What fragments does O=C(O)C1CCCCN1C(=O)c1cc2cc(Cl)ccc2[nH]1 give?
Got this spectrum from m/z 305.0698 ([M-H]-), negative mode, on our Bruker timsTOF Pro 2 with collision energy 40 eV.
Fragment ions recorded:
114.0343	3
149.0031	12
150.0114	65
178.0069	2
225.1032	7
231.0689	2
233.0848	8
259.0639	2
261.0797	100
Collision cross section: 169.7
